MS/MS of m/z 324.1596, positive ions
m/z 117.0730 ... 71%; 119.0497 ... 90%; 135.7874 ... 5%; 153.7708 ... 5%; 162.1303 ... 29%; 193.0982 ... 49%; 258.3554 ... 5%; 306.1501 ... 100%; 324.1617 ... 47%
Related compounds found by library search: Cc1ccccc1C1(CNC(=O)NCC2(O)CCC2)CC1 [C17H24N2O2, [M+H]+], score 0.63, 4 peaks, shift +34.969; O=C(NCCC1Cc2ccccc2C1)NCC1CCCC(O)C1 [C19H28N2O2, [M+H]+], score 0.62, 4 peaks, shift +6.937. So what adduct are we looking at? [M+H]+. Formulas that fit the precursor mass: C20H21NO3 (+0.6 ppm), C13H27ClN3O2P (-1.9 ppm), C8H21F4N7S (+2.5 ppm), C15H30ClNS2 (+4.7 ppm), C14H26ClNO5 (+7.3 ppm); 34 CHNOPSFCl formulas within 10 ppm. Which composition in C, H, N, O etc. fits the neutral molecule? C20H21NO3. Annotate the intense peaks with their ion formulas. 306.1501 C20H20NO2+, 162.1303 C11H16N+, 119.0497 C8H7O+. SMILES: O=C(O)c1cccc(CC(=O)N2CCC(Cc3ccccc3)C2)c1. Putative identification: 3-[2-(3-benzylpyrrolidin-1-yl)-2-oxoethyl]benzoic acid. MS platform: Bruker timsTOF Pro 2. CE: 20/40/60 eV combined. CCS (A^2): 174.8.
